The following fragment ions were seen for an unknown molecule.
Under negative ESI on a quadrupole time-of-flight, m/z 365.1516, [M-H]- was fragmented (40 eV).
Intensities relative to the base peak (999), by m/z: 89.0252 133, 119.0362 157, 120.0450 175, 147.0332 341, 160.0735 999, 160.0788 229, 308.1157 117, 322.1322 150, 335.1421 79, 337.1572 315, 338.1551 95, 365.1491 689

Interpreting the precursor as [M-H]- gives M = 365.1516 + 1.0073, i.e. 366.1589 Da.
Only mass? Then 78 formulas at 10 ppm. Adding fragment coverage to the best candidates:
C18H23FN2O5 -0.6 ppm, 92%
C12H24FN6O4P +2.2 ppm, 92%
C21H22N2O4 +2.5 ppm, 97%
C11H20F2N8O4 +3.6 ppm, 92%
Final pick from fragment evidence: C21H22N2O4, at +2.5 ppm, RDBE 12.
Peak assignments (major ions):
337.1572 C20H21N2O3-, loss of carbon monoxide (CO)
322.1322 C19H18N2O3-, loss of C2H3O
160.0788 C10H10NO-, loss of C11H11NO3
147.0332 C8H5NO2-, loss of C13H16NO2
120.0450 C7H6NO-, loss of C14H15NO3
The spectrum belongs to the C21H22N2O4 compound COc1ccc2c(c1)CC(C)N(C(=O)c1ccc3c(c1)OCC(=O)N3)C2C.
